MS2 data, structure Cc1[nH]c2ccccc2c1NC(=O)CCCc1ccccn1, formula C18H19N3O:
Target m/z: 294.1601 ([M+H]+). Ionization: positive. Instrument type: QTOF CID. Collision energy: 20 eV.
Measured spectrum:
**5-30%** 120.082	276.150	294.160
**30-100%** 148.076
